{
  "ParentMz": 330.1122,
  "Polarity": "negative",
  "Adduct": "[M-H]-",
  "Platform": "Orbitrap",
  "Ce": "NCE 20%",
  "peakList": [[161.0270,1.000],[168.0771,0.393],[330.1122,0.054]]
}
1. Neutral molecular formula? C13H21N3O5S
2. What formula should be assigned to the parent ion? C13H20N3O5S-
3. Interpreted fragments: 168.0771 C7H10N3O2-; 161.0270 C6H9O3S-
4. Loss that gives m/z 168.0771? C6H10O3S
5. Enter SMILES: CC(C)(C)S(=O)(=O)CC(=O)N1CCCC(c2n[nH]c(=O)o2)C1
